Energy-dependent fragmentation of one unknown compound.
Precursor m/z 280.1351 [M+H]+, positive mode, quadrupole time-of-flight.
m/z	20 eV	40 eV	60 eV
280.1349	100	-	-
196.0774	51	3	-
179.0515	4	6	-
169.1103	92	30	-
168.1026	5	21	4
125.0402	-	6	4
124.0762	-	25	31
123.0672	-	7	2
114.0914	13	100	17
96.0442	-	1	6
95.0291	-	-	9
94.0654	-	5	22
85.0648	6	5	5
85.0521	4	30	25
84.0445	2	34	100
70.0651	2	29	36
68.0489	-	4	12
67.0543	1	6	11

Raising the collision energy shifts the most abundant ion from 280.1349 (C15H19FNO3+) to 84.0445 (C4H6NO+).
Key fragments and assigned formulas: 196.0774 C10H11FNO2+, 169.1103 C9H15NO2+, 124.0762 C7H10NO+, 114.0914 C6H12NO+, 94.0654 C6H8N+, 85.0521 C4H7NO+, 84.0445 C4H6NO+, 70.0651 C4H8N+
Which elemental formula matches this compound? C15H18FNO3
Top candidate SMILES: C1CN(C2CCOCC2)C(=O)C1Oc1ccc(F)cc1
What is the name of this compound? 3-(4-fluorophenoxy)-1-(oxan-4-yl)pyrrolidin-2-one
